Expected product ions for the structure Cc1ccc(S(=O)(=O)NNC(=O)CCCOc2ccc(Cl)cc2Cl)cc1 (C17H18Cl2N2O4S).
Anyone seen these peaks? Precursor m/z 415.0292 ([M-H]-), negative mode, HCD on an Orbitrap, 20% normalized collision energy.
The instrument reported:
155.016:100 160.956:87 253.064:7
